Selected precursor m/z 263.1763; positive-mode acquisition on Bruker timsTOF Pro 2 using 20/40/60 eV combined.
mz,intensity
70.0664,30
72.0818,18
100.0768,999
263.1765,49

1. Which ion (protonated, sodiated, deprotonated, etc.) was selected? [M+H]+
2. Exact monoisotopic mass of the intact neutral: 262.1681
3. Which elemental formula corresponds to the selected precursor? C15H23N2O2+
4. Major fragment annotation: 100.0768 C5H10NO+, 70.0664 C4H8N+
5. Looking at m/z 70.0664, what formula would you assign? C4H8N+
6. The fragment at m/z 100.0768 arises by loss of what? C10H13NO
7. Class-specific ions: 100.0768 = methylene-morpholinium
8. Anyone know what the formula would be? C15H22N2O2
9. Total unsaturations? 6
10. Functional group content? amide, tertiary amine, benzene ring, morpholine
11. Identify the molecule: 4-methyl-N-[4-(propan-2-yl)phenyl]morpholine-3-carboxamide
12. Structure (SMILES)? O=C(Nc1ccc(C(C)C)cc1)C1COCCN1C
